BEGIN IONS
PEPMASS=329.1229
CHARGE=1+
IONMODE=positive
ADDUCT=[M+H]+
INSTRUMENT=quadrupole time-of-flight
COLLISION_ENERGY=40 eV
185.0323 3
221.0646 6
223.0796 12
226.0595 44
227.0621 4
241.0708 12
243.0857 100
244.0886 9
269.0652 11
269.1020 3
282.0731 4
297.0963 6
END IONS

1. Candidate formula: C14H15F3N4O2
2. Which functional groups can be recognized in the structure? amide, methoxy, benzene ring, trifluoromethyl
3. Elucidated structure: FC(F)(F)c1cc(NC(=O)CCOC)cc(-c2n[nH]c(C)n2)c1
